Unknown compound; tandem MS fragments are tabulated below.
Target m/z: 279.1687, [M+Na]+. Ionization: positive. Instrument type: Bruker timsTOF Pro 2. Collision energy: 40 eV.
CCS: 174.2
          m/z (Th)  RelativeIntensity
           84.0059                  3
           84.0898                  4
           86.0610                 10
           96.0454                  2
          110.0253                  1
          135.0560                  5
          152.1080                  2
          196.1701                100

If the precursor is [M+Na]+, then M = 279.1687 - 22.9892 = 256.1795 Da.
Within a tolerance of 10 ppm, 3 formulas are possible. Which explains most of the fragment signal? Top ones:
C13H24N2O3 +3.1 ppm, 92%
C11H21FN6 -6.6 ppm, 79%
C13H24F4 -7.6 ppm, 0%
The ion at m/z 86.0610 discriminates the candidates: C13H24N2O3 gives C4H8NO+, while C11H21FN6 offers no subformula.
On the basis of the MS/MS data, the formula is C13H24N2O3 (+3.1 ppm; 3 rings and double bonds).
So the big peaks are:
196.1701 C12H22NO+, loss of CH2NNaO2
86.0610 C4H8NO+, loss of C9H16NNaO2
84.0059 CH3NNaO2+, loss of C12H21NO
Rough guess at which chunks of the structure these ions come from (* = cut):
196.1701 *CCNC(=O)CC1CCC(C)(C)CC1
86.0610 *CCNC(=O)C*
84.0059 *OC(N)=O
So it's CC1(C)CCC(CC(=O)NCCOC(N)=O)CC1, which fits C13H24N2O3.
